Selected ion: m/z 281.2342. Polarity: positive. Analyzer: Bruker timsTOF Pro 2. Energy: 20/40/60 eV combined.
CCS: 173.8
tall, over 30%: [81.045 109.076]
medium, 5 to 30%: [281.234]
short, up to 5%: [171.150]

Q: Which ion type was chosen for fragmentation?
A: [M+H]+
Q: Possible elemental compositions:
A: C12H29FN4O2 (-1.9 ppm), C15H28N4O (+2.2 ppm), C8H25FN10 (+7.7 ppm)
Q: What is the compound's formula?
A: C15H28N4O
Q: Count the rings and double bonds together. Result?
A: 4
Q: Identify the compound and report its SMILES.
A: CCn1cc(CN2CCN(CC(C)(C)O)C(C)C2)cn1
